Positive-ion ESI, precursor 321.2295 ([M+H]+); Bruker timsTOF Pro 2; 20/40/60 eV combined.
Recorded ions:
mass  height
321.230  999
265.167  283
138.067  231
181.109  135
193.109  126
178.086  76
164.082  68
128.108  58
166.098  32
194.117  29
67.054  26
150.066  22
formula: C17H28N4O2
smiles: CC(C)COc1cncc(N2CCN(C3CCOCC3)CC2)n1
